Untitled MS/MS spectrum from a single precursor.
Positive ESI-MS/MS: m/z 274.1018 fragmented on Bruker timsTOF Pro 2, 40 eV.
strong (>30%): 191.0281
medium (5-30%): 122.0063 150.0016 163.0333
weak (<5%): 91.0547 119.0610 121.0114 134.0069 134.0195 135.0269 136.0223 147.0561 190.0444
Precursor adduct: [M+H]+
Assigned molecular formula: C14H15N3OS
Structure, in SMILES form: C(=O)(c1cn(C)nc1-c1cccs1)N1CC2(CC2)C1
